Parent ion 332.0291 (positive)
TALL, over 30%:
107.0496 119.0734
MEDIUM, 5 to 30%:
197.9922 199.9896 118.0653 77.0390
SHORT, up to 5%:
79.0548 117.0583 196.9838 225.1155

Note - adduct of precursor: [M+H]+
Empirical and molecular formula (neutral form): C16H14BrNO2
In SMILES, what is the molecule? O=C(Cc1cccc(O)c1)N1CCc2cc(Br)ccc21
Instrument: Bruker timsTOF Pro 2
Energy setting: 40 eV
CCS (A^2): 171.3
